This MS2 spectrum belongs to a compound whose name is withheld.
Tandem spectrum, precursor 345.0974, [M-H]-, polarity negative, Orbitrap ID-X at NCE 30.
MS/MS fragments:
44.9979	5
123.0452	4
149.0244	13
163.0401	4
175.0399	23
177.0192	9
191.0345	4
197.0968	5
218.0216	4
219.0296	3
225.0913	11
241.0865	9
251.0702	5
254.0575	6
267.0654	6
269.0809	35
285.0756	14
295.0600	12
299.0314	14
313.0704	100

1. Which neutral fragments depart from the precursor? CH4O (methanol) to 313.0704
2. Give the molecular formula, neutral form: C18H18O7
3. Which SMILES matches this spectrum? COCc1c(O)cc(C)cc1Oc1c(C)c2c(c(O)c1O)C(=O)OC2
